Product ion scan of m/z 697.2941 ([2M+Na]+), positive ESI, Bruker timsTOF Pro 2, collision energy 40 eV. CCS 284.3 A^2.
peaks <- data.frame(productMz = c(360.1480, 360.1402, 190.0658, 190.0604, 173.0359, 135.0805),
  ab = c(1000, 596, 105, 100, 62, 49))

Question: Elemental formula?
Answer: C18H19N5O2
Question: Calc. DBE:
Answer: 12
Question: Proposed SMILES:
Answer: Cc1cc(C)c(-c2cc(NC(=O)c3ccc(=O)n(C)n3)[nH]n2)cc1C
